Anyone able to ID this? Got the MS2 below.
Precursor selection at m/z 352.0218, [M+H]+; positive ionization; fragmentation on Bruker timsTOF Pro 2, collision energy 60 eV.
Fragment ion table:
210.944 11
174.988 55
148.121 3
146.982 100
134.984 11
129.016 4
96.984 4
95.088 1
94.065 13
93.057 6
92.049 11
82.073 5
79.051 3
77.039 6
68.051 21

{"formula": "C13H12ClF2NO4S", "smiles": "O=C(O)C1CC2CCC1N2S(=O)(=O)c1c(Cl)ccc(F)c1F"}
